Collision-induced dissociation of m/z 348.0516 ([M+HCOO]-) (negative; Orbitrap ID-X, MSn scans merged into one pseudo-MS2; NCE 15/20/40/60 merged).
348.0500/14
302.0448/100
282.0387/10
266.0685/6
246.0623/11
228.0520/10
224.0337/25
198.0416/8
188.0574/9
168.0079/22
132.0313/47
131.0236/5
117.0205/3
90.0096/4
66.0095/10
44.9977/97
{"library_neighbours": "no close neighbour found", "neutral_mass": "303.0534", "formula": "C10H11ClFN5O3", "class": "Nucleosides, nucleotides, and analogues > Purine nucleosides > Purine 2-deoxyribonucleosides", "name": "Clofarabine", "smiles": "Nc1nc(Cl)nc2c1ncn2C1OC(CO)C(O)C1F"}
